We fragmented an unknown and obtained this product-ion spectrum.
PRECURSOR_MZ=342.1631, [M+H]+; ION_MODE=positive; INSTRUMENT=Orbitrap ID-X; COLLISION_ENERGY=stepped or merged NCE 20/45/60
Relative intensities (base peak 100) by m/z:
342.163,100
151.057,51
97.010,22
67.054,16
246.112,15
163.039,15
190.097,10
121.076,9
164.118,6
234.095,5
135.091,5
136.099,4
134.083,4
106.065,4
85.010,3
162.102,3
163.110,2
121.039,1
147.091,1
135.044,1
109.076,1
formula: C19H23N3OS
smiles: O=C(N1CCn2nc3c(c2C1)CCC3)C1(c2cccs2)CCCC1
